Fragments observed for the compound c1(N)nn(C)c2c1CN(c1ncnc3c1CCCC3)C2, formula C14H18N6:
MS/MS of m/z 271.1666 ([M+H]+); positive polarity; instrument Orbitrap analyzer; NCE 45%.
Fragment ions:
122.0712 100 C6H8N3+
150.1026 71 C8H12N3+
95.0603 23 C5H7N2+
224.1060 21 C13H12N4+
271.1669 14 C14H19N6+
162.1026 8 C9H12N3+
112.0869 7 C5H10N3+
225.1136 7 C13H13N4+
